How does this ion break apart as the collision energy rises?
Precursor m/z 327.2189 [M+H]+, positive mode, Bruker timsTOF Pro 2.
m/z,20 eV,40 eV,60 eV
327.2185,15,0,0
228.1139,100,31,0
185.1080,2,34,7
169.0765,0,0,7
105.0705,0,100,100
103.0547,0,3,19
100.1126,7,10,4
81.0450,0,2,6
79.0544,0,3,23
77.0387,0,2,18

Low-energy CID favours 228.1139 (C13H14N3O+), whereas high-energy CID favours 105.0705 (C8H9+).
1. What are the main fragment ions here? 228.1139 C13H14N3O+, 185.1080 C12H13N2+, 105.0705 C8H9+, 103.0547 C8H7+, 79.0544 C6H7+, 77.0387 C6H5+
2. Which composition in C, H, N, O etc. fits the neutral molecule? C19H26N4O
3. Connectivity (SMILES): c1ccc(CCn2ccnc2CNC(=O)N2CCCCCC2)cc1
